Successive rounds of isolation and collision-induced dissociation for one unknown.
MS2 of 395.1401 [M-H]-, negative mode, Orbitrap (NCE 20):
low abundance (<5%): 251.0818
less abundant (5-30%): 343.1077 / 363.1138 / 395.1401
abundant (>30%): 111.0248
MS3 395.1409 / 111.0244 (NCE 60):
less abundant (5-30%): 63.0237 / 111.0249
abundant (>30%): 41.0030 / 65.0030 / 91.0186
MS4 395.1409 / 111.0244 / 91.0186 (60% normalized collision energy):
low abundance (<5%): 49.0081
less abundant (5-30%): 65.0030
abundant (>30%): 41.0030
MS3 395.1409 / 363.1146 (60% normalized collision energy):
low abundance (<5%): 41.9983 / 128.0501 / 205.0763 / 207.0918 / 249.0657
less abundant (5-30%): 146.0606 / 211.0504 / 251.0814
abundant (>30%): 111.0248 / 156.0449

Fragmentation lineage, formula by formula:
C22H20FN2O4-, minus C13H17FN2O4 gives C9H3-
C22H20FN2O4-, minus CH4O gives C21H16FN2O3-
Q: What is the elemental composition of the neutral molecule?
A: C22H21FN2O4
Q: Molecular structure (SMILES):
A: COC(=O)C1CC(Oc2ccccc2F)CN1C(=O)Cc1c[nH]c2ccccc12
